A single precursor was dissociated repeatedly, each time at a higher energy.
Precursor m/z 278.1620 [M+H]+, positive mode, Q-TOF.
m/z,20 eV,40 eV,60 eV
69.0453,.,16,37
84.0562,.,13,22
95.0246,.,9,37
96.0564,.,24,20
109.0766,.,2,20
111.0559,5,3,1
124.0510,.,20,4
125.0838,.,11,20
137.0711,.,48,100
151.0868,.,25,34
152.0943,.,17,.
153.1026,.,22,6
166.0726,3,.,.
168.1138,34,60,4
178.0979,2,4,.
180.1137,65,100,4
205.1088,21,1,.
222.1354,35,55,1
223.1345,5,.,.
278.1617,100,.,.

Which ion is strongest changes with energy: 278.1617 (C13H20N5O2+) at the low end, 137.0711 (C7H9N2O+) at the high end.
1. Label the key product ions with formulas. 222.1354 C10H16N5O+; 180.1137 C9H14N3O+; 168.1138 C8H14N3O+; 152.0943 C6H10N5+; 151.0868 C8H11N2O+; 137.0711 C7H9N2O+; 124.0510 C5H6N3O+; 96.0564 C4H6N3+
2. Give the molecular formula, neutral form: C13H19N5O2
3. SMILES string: CCc1nc(Cn2cc(NC(=O)C(C)(C)C)cn2)no1
